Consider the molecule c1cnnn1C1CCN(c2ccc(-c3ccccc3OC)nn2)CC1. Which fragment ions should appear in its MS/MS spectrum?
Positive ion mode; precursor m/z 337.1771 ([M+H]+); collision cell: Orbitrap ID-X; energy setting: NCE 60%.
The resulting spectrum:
# Mass	relative abundance	annotation
131.0490	233
158.0598	237
185.0708	241	C11H9N2O+
198.0660	331	C11H8N3O+
199.0738	550
214.0974	999	C12H12N3O+
224.0817	249	C13H10N3O+
252.1131	232	C15H14N3O+
